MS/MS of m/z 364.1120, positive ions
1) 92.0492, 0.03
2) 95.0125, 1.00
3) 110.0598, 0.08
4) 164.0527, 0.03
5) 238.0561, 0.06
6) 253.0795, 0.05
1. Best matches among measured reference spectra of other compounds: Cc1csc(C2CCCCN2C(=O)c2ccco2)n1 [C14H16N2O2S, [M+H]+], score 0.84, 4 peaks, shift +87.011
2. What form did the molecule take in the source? [M+H]+
3. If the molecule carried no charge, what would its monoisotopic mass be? 363.1041
4. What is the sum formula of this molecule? C20H17N3O2S
5. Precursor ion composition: C20H18N3O2S+
6. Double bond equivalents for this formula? 14
7. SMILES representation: CCc1ccc2nc(N(Cc3ccccn3)C(=O)c3ccco3)sc2c1
8. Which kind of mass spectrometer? Orbitrap ID-X
9. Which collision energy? NCE 60%
